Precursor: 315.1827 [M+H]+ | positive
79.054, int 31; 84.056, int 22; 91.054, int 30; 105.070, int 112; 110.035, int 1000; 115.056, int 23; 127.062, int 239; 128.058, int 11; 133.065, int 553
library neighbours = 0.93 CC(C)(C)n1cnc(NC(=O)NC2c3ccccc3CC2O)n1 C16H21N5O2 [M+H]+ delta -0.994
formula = C17H22N4O2
fragments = 133.065 C9H9O+; 127.062 C4H7N4O+; 110.035 C4H4N3O+; 105.070 C8H9+; 79.054 C6H7+
smiles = CC(C)(C)n1nccc1NC(=O)NC1c2ccccc2CC1O
instrument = Bruker timsTOF Pro 2
collision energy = 40 eV
ccs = 171.1
